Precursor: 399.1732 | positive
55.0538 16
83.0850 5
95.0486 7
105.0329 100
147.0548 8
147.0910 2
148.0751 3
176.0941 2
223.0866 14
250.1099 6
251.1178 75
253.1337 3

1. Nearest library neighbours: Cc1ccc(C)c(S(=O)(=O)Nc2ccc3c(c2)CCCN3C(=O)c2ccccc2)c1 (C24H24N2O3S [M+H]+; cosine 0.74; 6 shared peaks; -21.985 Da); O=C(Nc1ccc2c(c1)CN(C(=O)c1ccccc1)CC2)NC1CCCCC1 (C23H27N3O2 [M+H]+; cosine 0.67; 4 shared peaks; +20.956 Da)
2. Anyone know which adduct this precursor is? [M+H]+
3. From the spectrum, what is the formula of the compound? C22H26N2O3S
4. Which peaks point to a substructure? 105.0329 = benzoyl
5. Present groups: amide, aniline nitrogen, sulfonamide, benzene ring
6. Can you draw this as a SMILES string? O=C(c1ccccc1)N1CCCc2ccc(NS(=O)(=O)C3CCCCC3)cc21
7. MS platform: Orbitrap ID-X
8. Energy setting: NCE 60
